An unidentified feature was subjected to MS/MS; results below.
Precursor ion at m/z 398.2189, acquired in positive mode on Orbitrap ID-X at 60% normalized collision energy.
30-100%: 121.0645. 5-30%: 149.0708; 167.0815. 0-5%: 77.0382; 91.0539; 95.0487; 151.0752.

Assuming [M+H]+, what neutral mass results? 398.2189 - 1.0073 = 397.2116 Da.
Filtering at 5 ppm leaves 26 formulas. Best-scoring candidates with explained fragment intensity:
C21H27N5O3 +0.6 ppm, 100%
C18H28FN5O4 -2.3 ppm, 100%
C16H28ClN9O +2.7 ppm, 100%
C15H28N9O2P +3.2 ppm, 100%
C19H32N3O4P -3.6 ppm, 100%
Parsimony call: C21H27N5O3 (+0.6 ppm, RDBE 11) beats C18H28FN5O4, which covers the fragments equally but needs more heteroatom kinds.
Here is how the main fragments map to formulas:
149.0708 C8H9N2O+, loss of C13H19N3O2
121.0645 C8H9O+, loss of C13H19N5O2; methoxybenzyl
Fragmentation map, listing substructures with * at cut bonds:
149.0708 *C(=O)c1cc2n(n1)CCCC2
121.0645 *Cc1ccc(OC)cc1
Result: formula C21H27N5O3, SMILES C1CN(C(=O)NCc2ccc(OC)cc2)CCN1C(=O)c1cc2n(n1)CCCC2
